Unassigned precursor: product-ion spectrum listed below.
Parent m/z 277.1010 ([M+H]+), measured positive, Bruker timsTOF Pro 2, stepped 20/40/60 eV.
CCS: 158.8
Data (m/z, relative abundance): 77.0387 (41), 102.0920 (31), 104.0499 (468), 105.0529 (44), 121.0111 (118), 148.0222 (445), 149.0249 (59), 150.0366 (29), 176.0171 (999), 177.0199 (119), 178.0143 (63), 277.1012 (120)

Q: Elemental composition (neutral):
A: C14H16N2O2S
Q: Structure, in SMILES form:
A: O=C(NCC1CCCO1)c1sccc1-n1cccc1
